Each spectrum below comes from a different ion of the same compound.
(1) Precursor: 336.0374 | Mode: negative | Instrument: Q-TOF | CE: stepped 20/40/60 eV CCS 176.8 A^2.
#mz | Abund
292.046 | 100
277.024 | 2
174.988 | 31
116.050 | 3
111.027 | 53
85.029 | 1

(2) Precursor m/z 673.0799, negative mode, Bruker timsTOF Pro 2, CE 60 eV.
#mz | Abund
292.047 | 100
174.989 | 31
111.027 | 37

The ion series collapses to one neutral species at 337.0447 from 336.0374 as [M-H]-, 337.0436 from 673.0799 as [2M-H]-.
Q: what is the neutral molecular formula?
C15H15NO4S2
Fragment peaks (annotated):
from the [2M-H]- precursor, 292.047 C14H14NO2S2-, 174.989 C6H7O2S2-, 111.027 C6H7S-
Predicted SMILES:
CCc1ccc(S(=O)(=O)N2CC(C(=O)O)c3ccccc32)s1
